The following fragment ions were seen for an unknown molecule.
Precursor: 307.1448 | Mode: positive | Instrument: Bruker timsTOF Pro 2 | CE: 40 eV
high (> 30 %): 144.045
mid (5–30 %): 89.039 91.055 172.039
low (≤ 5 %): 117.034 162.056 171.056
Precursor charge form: [M+H]+
Q: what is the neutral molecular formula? C19H18N2O2
Best-matching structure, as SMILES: CC(CNC(=O)c1cc2ccccc2c(=O)[nH]1)c1ccccc1
